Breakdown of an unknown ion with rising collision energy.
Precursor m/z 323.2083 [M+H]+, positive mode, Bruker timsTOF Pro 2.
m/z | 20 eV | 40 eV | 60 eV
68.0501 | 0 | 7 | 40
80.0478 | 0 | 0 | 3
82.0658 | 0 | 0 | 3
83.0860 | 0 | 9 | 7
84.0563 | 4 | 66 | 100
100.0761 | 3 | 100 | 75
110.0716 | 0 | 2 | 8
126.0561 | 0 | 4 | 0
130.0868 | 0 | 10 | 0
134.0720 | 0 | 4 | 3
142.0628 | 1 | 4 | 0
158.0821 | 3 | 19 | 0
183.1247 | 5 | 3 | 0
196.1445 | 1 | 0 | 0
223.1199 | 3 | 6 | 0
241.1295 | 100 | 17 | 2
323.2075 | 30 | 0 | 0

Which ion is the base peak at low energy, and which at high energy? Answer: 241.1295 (C10H17N4O3+) and 84.0563 (C3H6N3+), respectively.
Fragments: 241.1295 C10H17N4O3+; 158.0821 C7H12NO3+; 130.0868 C6H12NO2+; 100.0761 C5H10NO+; 84.0563 C3H6N3+; 68.0501 C4H6N+
Formula: C16H26N4O3
Smiles: O(CC(=O)N1CC(OC)CC1c1nncn1C)C1CCCCC1
Name: 2-(cyclohexyloxy)-1-[(2S,4R)-4-methoxy-2-(4-methyl-4H-1,2,4-triazol-3-yl)pyrrolidin-1-yl]ethan-1-one
